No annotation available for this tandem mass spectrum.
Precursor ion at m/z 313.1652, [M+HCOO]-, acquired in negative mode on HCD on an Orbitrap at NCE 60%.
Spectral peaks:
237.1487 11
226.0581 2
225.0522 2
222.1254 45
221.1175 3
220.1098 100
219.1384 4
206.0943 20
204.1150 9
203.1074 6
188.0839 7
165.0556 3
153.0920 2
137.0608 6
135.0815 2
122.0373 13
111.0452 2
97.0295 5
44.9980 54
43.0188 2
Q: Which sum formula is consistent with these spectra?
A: C15H24O4
Q: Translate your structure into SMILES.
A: C12C(=O)C=C(C)C(O)(CO)C1(C)CC(O)CC2(C)C
Q: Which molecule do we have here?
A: Ustusol b
Q: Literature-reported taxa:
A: Aspergillus ustus, Aspergillus insuetus
